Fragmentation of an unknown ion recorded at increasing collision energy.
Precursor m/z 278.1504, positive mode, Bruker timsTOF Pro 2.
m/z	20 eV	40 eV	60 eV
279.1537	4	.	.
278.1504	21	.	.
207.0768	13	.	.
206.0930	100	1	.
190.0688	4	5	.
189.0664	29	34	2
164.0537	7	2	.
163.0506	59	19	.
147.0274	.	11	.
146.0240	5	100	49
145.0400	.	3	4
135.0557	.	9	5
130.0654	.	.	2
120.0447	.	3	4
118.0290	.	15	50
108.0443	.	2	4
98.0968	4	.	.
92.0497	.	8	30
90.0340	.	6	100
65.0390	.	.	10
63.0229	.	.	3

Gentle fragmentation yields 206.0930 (C10H12N3O2+) as the main ion, while stronger fragmentation makes 90.0340 (C6H4N+) the main ion.
1. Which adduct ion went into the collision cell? [M+H]+
2. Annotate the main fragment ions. 207.0768 C10H11N2O3+; 206.0930 C10H12N3O2+; 189.0664 C10H9N2O2+; 163.0506 C8H7N2O2+; 146.0240 C8H4NO2+; 118.0290 C7H4NO+; 92.0497 C6H6N+; 90.0340 C6H4N+
3. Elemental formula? C14H19N3O3
4. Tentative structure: CC1(C)COCCN1C(=O)c1cccc(NC(N)=O)c1
